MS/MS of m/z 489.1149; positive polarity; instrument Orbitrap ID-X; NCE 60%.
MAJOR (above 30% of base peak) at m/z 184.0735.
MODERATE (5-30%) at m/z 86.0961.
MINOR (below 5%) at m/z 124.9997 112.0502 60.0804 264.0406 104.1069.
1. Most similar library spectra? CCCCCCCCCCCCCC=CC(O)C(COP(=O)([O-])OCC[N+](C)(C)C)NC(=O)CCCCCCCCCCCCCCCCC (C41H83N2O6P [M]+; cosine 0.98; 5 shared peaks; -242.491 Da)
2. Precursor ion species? [M]+
3. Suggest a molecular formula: C14H27N4O11P2+
4. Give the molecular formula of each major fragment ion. 184.0735 C5H15NO4P+; 124.9997 C2H6O4P+; 112.0502 C4H6N3O+; 86.0961 C5H12N+; 60.0804 C3H10N+
5. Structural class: Pyrimidine nucleotides / Pyrimidine ribonucleotides
6. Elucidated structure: C[N+](C)(C)CCOP(=O)(O)OP(=O)(O)OCC1OC(n2ccc(N)nc2=O)C(O)C1O
7. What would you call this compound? CDP-choline
8. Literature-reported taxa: Homo sapiens, Caenorhabditis elegans
